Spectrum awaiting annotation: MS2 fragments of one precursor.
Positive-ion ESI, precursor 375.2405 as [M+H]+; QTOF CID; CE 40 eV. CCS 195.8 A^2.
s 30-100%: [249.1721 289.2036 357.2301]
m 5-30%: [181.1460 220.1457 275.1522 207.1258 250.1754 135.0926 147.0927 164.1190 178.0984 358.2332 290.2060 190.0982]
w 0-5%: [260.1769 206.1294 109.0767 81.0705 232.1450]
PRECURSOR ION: C20H31N4O3+
NEUTRAL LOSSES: H2O (water) to 357.2301
FORMULA: C20H30N4O3
RDBE: 8
SMILES: Cn1cncc1C1CN(C(=O)CC2(O)CCCC2)CC1CNC(=O)C1CC1
